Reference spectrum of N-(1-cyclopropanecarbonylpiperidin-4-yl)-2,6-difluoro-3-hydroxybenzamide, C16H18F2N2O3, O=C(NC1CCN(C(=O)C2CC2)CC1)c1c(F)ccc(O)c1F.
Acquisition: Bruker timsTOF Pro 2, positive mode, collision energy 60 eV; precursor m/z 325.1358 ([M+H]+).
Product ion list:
+++ (above 30% of base peak): 157.010, 129.015, 101.020, 84.081, 69.034 | ++ (5-30%): 174.036, 82.065, 67.054
